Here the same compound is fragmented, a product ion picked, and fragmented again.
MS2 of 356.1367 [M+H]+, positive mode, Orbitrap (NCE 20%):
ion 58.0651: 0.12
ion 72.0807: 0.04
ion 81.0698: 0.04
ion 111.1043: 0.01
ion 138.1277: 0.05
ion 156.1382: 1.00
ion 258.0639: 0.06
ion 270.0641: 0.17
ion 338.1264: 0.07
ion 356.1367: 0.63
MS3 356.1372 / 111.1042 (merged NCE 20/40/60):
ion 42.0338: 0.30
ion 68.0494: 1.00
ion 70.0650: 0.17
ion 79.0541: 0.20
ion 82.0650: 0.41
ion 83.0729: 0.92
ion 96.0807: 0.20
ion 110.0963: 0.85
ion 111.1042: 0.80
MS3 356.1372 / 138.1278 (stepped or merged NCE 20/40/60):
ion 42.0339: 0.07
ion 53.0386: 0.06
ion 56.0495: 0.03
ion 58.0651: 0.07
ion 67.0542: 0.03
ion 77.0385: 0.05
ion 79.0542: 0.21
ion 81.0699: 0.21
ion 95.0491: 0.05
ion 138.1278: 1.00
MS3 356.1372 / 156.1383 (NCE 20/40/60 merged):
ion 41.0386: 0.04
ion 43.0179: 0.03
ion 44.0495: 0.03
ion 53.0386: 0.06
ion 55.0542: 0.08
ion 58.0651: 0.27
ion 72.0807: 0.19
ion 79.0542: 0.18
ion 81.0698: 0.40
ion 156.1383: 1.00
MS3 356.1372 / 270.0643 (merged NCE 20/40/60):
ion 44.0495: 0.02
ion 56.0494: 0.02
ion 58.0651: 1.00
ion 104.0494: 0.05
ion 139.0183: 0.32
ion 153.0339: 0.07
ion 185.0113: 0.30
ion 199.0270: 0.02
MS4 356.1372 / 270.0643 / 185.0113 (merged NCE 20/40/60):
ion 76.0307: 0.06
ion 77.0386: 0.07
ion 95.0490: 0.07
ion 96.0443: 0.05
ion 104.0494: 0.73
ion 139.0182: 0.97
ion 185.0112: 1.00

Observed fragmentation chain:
C16H23ClN3O4+, minus C9H10ClN2O4 gives C7H13N+
C16H23ClN3O4+, minus C7H7ClN2O4 gives C9H16N+
C16H23ClN3O4+, minus C7H5ClN2O3 gives C9H18NO+
C16H23ClN3O4+, minus C5H10O gives C11H13ClN3O3+, minus C4H7NO gives C7H6ClN2O2+
Question: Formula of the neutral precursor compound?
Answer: C16H22ClN3O4
Question: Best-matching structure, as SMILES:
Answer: CC(C(=O)Nc1cc([N+](=O)[O-])ccc1Cl)N(C)CC1CCCC1O
